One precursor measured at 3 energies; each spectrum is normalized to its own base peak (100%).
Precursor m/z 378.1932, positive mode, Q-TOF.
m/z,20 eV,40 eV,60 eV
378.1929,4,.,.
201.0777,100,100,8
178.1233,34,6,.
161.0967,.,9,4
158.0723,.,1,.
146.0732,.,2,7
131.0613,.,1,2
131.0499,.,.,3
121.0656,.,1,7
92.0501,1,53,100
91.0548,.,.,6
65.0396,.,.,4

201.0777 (C10H9N4O+) dominates at low energy and 92.0501 (C6H6N+) at high energy.
Question: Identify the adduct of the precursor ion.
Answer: [M+H]+
Question: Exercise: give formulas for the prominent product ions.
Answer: 201.0777 C10H9N4O+, 178.1233 C11H16NO+, 92.0501 C6H6N+
Question: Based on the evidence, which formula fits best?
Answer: C21H23N5O2
Question: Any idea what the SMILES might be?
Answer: COc1ccc(C2CCN(C(=O)Nc3ccnn3Cc3ccccn3)C2)cc1
